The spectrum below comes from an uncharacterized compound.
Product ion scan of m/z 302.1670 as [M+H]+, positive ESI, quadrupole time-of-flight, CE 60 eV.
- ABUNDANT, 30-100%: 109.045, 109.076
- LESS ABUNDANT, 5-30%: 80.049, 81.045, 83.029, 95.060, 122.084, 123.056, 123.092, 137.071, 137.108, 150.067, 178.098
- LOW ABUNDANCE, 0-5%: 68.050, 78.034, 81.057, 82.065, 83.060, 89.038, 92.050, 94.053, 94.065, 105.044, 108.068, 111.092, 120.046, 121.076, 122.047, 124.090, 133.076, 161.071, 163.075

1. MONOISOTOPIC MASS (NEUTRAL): 301.1590
2. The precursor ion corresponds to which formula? C17H21FN3O+
3. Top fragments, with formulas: 178.098 C9H12N3O+, 109.076 C6H9N2+, 109.045 C7H6F+, 95.060 C5H7N2+, 81.045 C4H5N2+
4. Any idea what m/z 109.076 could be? C6H9N2+
5. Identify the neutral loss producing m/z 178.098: C8H9F
6. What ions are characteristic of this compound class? 109.045 = fluorobenzyl
7. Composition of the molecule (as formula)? C17H20FN3O
8. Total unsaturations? 9
9. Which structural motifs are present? amide; benzene ring; pyrazole; aryl fluoride
10. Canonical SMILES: CCc1cc(C(=O)N(Cc2cccc(F)c2)C2CC2)n(C)n1
